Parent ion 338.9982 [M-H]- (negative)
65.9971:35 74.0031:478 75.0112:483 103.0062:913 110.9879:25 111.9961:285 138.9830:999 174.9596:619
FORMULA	C11H14Cl2N2O4S
SMILES	O=S(=O)(Nc1cc(O)c(Cl)cc1Cl)N1CCCOCC1
INSTRUMENT	Bruker timsTOF Pro 2
COLLISION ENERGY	60 eV
CCS	168.1
